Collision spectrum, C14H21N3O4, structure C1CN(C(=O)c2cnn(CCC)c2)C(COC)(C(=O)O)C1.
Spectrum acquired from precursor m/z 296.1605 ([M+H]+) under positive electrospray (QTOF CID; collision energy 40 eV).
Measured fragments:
82.0647, 40 [C5H8N+]
95.0246, 1000 [C4H3N2O+]
114.0921, 132 [C6H12NO+]
137.0718, 933 [C7H9N2O+]
222.0877, 39 [C10H12N3O3+]
264.1340, 66 [C13H18N3O3+]
CCS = 167.2
